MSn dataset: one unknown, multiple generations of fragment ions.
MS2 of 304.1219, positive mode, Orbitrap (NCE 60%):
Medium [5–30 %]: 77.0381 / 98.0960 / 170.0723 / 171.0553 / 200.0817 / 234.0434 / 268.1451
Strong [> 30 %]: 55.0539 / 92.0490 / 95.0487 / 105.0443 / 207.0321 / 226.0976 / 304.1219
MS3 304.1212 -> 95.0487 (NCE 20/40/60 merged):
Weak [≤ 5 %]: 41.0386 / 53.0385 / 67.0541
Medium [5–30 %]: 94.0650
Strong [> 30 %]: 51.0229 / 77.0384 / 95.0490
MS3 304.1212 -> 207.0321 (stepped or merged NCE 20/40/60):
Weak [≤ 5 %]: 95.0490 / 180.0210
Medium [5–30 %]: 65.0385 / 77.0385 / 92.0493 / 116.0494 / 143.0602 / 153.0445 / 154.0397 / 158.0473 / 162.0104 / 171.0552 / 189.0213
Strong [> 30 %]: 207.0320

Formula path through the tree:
C16H19ClN3O+ -(C6H11N)-> C10H8ClN2O+
ADDUCT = [M+H]+
FORMULA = C16H18ClN3O
SMILES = CC1CCN(c2cnn(-c3ccccc3)c(=O)c2Cl)CC1
